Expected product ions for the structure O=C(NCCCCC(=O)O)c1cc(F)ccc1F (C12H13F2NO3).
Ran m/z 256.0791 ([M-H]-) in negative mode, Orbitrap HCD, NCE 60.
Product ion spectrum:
41.9983; 46 "CNO-" / 73.0083; 3 "C6H-" / 93.0146; 100 "C6H2F-" / 113.0210; 37 "C6H3F2-"
